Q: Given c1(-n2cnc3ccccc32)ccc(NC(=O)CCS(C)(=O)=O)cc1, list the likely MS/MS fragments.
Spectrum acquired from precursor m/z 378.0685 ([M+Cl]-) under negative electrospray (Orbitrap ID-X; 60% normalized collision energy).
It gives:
60.975	3	CHOS-
63.962	60	O2S-
69.034	4
78.985	100	CH3O2S-
132.996	10	C4H5O3S-
208.087	9	C13H10N3-
262.098	3	C16H12N3O-
